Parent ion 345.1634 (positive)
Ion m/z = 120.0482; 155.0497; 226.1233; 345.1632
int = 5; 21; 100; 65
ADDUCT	[M+H]+
FORMULA	C19H24N2O2S
FRAGMENTS	226.1233 C15H16NO+; 155.0497 C11H7O+; 120.0482 C4H10NOS+
SMILES	CC(C)(CNC(=O)c1cccc2ccccc12)N1CCS(=O)CC1
INSTRUMENT	Bruker timsTOF Pro 2
COLLISION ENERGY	20 eV
CCS	184.4
